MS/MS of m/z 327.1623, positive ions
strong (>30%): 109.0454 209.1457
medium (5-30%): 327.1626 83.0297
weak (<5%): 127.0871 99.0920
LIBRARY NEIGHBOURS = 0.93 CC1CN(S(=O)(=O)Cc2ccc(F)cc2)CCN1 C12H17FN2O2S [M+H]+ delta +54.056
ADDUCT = [M+H]+
FORMULA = C18H19FN4O
GROUPS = amide, tertiary amine, nitrile, benzene ring, piperazine, aryl fluoride
SMILES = CC1CN(Cc2ccc(F)cc2)CCN1C(=O)c1cc(C#N)c[nH]1
INSTRUMENT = Bruker timsTOF Pro 2
COLLISION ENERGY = stepped 20/40/60 eV
CCS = 187.3
